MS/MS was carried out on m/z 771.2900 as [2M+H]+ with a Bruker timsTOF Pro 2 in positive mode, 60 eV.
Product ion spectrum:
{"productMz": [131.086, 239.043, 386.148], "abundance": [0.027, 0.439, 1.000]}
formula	C21H18F3N3O
smiles	n1c(C(F)(F)F)ccn1-c1ccc(C(=O)N2CCC(c3ccccc3)C2)cc1
